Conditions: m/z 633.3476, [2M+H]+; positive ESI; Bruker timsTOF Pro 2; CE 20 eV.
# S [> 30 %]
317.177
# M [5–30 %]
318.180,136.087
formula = C17H21FN4O
smiles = CCN(Cc1cccc(F)c1)C(=O)C1NCCc2c1cnn2C
